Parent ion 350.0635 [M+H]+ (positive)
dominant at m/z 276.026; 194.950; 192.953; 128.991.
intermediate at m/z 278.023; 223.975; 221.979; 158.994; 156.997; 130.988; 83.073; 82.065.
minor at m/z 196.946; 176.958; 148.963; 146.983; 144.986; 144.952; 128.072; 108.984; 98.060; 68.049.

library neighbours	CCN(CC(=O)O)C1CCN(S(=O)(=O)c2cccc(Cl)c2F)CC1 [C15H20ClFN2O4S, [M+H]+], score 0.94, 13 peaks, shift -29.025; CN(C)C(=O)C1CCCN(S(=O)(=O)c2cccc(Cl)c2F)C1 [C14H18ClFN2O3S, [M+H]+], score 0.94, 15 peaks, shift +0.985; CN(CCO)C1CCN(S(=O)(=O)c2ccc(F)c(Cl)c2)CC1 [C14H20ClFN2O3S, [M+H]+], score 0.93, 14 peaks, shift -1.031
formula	C14H17ClFNO4S
precursor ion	C14H18ClFNO4S+
fragments	276.026 C11H12ClFNO2S+; 221.979 C7H6ClFNO2S+; 192.953 C6H3ClFO2S+; 128.991 C6H3ClF+; 83.073 C5H9N+
smiles	CCOC(=O)C1CCCN(S(=O)(=O)c2cccc(Cl)c2F)C1
instrument	Bruker timsTOF Pro 2
collision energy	40 eV
ccs	169.1
